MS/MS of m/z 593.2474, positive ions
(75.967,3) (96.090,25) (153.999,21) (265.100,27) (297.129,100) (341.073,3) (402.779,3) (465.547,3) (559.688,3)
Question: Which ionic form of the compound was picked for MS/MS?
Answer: [2M+H]+
Question: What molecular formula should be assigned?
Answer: C14H20N2O3S
Question: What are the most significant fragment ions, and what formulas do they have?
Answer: 265.100 C13H17N2O2S+
Question: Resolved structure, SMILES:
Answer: COC1(C)CC(NC(=O)c2cc(C(N)=O)cs2)C1(C)C
Question: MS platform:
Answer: Bruker timsTOF Pro 2
Question: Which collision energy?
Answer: 40 eV
Question: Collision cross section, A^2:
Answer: 246.3
